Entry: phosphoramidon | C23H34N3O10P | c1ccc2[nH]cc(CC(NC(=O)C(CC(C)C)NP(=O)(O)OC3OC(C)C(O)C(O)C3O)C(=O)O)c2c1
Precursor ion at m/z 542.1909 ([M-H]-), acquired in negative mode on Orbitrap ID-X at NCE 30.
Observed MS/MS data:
- tall: 78.9585 378.1207
- medium: 95.9850 96.9690 192.0422
- short: 225.0157 542.1907
